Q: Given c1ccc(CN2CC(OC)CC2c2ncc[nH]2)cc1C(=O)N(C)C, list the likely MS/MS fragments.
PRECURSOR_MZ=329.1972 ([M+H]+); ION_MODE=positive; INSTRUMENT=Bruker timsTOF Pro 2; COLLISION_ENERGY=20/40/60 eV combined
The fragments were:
(69.0451, 4) = C3H5N2+,
(91.0547, 41) = C7H7+,
(119.0496, 100) = C8H7O+,
(162.0919, 25) = C10H12NO+,
(184.0763, 12) = C12H10NO+,
(229.1341, 60) = C14H17N2O+,
(261.1605, 47) = C15H21N2O2+,
(329.1978, 24) = C18H25N4O2+
Collision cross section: 174.5
